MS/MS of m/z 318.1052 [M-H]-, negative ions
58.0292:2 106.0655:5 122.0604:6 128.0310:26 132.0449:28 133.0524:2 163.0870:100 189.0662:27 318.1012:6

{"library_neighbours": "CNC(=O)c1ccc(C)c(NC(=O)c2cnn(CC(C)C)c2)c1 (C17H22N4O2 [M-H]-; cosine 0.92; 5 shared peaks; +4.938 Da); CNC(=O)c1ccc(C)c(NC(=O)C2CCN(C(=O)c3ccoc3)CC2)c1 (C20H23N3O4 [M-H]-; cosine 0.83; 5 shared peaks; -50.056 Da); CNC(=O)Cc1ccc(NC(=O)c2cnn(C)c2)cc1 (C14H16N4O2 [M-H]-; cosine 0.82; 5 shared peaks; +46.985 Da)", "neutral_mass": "319.1132", "candidate_formulas": "C16H15F2N3O2 (-2.4 ppm), C11H24ClFNO4P (+2.9 ppm), C8H17ClF3N7O (-3.3 ppm), C22H13N3 (+4.8 ppm); 27 CHNOPSFCl formulas within 5 ppm", "formula": "C16H15F2N3O2", "fragments": "189.0662 C10H9N2O2-; 163.0870 C9H11N2O-; 132.0449 C8H6NO-", "smiles": "C(C(=O)NC)c1ccc(NC(=O)Nc2c(F)cccc2F)cc1", "instrument": "Orbitrap ID-X", "collision_energy": "stepped or merged NCE 15/20/60"}
